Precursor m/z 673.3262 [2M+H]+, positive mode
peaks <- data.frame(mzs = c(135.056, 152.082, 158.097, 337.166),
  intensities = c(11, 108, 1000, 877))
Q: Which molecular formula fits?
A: C19H20N4O2
Q: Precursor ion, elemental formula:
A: C38H41N8O4+
Q: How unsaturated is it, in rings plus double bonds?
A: 12
Q: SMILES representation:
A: CCn1cc(CC(=O)Nc2ccc(NC(N)=O)cc2)c2ccccc21
Q: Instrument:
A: Bruker timsTOF Pro 2
Q: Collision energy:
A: 20/40/60 eV combined
Q: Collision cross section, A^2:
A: 275.3
